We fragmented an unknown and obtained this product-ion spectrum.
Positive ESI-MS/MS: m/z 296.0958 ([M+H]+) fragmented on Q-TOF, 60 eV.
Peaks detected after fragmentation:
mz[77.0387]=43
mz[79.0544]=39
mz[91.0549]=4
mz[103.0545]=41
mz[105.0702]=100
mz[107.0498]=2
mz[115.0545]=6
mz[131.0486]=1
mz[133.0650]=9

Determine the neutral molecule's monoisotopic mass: 295.0878
The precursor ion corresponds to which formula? C14H18NO4S+
Which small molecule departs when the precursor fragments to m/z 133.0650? C5H9NO3S
Deduce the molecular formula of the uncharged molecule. C14H17NO4S
What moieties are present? amide, benzene ring
What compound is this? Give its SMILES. O1CC(C(=O)N2CCS(=O)(=O)CC2)Cc2ccccc21
